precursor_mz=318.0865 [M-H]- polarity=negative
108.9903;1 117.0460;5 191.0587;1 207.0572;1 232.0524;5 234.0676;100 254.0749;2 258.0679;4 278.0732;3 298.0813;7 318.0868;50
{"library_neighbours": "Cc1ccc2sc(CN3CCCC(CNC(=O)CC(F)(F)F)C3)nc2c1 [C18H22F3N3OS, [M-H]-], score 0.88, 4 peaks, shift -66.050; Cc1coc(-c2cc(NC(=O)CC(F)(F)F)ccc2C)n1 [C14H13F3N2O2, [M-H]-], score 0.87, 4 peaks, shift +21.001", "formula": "C16H12F3N3O", "fragments": "298.0813 C16H10F2N3O-; 258.0679 C16H8N3O-; 234.0676 C14H8N3O-; 117.0460 C7H5N2-", "neutral_losses": "FH (hydrogen fluoride) to 298.0813", "smiles": "O=C(CC(F)(F)F)Nc1ccc(-n2ncc3ccccc32)cc1", "instrument": "Bruker timsTOF Pro 2", "collision_energy": "stepped 20/40/60 eV", "ccs": "174.3"}
